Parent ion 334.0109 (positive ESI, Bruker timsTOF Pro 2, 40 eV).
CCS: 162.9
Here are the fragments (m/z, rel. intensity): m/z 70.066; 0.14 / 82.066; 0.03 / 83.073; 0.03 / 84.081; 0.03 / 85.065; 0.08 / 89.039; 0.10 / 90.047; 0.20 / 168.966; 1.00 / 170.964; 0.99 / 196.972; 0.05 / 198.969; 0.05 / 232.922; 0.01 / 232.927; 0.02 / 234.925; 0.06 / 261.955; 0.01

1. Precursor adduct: [M+H]+
2. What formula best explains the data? C12H16BrNO3S
3. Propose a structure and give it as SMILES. Cc1cc(Br)cc(S(=O)(=O)N2CCCC2CO)c1
4. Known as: [1-(3-bromo-5-methylbenzenesulfonyl)pyrrolidin-2-yl]methanol
